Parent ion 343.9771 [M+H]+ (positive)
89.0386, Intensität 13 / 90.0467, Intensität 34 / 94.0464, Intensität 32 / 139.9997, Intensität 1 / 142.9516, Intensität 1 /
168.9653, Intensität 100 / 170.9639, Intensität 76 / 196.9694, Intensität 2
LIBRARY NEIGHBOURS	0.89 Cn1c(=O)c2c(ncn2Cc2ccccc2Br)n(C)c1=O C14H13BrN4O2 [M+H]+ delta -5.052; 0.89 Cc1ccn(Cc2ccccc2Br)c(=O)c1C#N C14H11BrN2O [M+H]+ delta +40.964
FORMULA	C10H12BrF2NO3S
SMILES	Cc1c(Br)cccc1S(=O)(=O)NCC(F)(F)CO
INSTRUMENT	Bruker timsTOF Pro 2
COLLISION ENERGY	40 eV
CCS	160.0
